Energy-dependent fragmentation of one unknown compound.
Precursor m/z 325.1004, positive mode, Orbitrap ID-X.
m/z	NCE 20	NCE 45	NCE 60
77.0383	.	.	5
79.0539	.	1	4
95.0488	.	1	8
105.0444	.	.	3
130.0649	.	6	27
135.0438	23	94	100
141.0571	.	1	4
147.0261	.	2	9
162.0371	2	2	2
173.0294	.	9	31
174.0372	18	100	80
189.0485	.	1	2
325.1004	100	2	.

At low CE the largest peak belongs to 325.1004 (C18H17N2O2S+); by high CE, 135.0438 (C8H7O2+) is largest.
{"adduct": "[M+H]+", "formula": "C18H16N2O2S", "smiles": "COc1ccccc1C(=O)NCc1cccnc1-c1cccs1"}
